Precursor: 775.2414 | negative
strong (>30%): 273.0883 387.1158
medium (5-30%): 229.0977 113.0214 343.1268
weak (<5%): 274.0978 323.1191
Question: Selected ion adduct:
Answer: [2M-H]-
Question: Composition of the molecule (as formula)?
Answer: C20H18F2N2O4
Question: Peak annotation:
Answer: 387.1158 C20H17F2N2O4-, 273.0883 C14H13N2O4-, 229.0977 C13H13N2O2-
Question: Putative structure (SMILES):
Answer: O=C(Nc1ccc(C(=O)N2CCC(C(=O)O)CC2)cc1)c1cc(F)ccc1F
Question: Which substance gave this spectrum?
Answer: 1-[4-(2,5-difluorobenzamido)benzoyl]piperidine-4-carboxylic acid
Question: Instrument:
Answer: Bruker timsTOF Pro 2
Question: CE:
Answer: 60 eV
Question: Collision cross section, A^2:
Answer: 272.0
